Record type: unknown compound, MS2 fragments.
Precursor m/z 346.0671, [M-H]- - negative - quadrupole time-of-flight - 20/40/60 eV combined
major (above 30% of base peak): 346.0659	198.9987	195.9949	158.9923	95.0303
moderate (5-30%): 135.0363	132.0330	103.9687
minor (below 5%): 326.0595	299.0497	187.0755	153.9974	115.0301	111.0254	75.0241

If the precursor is [M-H]-, then M = 346.0671 + 1.0073 = 347.0744 Da.
Formula: C16H14FN3O3S, +1.1 ppm, RDBE 11 (one of 100 candidates at 10 ppm).
Observed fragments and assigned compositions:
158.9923 C6H4FO2S-, loss of C10H9N3O
95.0303 C6H4F-, loss of C10H9N3O3S
75.0241 C6H3-, loss of C10H10FN3O3S
Fragment-to-structure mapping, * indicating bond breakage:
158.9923 *S(=O)(=O)c1ccccc1F
95.0303 *c1ccccc1F
75.0241 *c1ccccc1
ID: O=S(=O)(Nc1nnc(CCc2ccccc2)o1)c1ccccc1F  FORMULA: C16H14FN3O3S
